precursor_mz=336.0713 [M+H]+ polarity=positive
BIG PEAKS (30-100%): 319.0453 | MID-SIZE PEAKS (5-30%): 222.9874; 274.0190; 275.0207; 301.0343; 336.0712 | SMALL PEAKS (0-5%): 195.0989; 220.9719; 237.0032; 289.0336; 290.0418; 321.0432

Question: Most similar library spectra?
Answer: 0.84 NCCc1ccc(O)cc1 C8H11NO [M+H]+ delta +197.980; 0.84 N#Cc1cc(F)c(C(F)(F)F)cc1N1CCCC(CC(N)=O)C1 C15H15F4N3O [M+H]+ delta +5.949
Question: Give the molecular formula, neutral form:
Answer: C15H18BrN3O
Question: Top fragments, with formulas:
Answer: 319.0453 C15H16BrN2O+; 301.0343 C15H14BrN2+; 290.0418 C14H15BrN2+; 275.0207 C13H12BrN2+; 222.9874 C9H8BrN2+
Question: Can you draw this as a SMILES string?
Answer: c1(Br)cc(C)cc(C#N)c1N1CCCC(CC(N)=O)C1
Question: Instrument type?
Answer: Bruker timsTOF Pro 2
Question: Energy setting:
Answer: 20/40/60 eV combined
Question: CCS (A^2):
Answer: 165.4
